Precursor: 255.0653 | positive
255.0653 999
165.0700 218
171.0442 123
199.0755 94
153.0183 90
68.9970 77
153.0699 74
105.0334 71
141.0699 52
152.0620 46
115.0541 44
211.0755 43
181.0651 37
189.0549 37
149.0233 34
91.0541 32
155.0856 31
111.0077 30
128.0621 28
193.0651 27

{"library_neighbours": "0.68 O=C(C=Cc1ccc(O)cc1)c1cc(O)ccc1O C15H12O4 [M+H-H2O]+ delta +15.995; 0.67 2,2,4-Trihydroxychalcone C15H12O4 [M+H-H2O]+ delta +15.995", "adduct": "[M+H]+", "neutral_mass": "254.0579", "candidate_formulas": "C15H10O4 (+0.5 ppm), C7H12ClFN4O3 (-0.7 ppm), C13H12F2OS (+1.3 ppm), C7H14N2O6S (+3.0 ppm), C9H16Cl2N2O2 (-3.4 ppm); 15 CHNOPSFCl formulas within 5 ppm", "formula": "C15H10O4", "precursor_ion": "C15H11O4+", "np_class": "Shikimates and Phenylpropanoids / Flavonoids / Neoflavonoids", "groups": "phenol, benzene ring", "smiles": "O=c1cc(-c2ccccc2)c2c(O)cc(O)cc2o1", "name": "Serratin", "reported_from": "Passiflora serratodigitata", "instrument": "Orbitrap ID-X", "collision_energy": "merged NCE 20/45/60"}
